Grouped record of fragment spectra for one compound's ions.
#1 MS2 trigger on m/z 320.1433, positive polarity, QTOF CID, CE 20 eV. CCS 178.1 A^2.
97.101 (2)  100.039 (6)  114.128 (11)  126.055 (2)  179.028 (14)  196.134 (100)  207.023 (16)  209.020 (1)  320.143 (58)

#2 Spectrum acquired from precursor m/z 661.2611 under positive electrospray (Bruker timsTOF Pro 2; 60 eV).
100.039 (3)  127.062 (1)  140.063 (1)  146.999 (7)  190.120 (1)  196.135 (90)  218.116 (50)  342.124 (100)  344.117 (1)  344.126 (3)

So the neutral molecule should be 319.1360 from 320.1433 as [M+H]+; 319.1359 from 661.2611 as [2M+Na]+.
1. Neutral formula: C16H21N3O2S
2. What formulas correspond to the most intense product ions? from the [2M+Na]+ precursor, 342.124 C16H21N3NaO2S+, 146.999 C5H4N2NaS+
3. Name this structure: 1-[(2R,6S)-2,6-dimethylpiperidin-1-yl]-3-[3-(thiophen-3-yl)-1,2,4-oxadiazol-5-yl]propan-1-one
4. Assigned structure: CC1CCCC(C)N1C(=O)CCc1nc(-c2ccsc2)no1
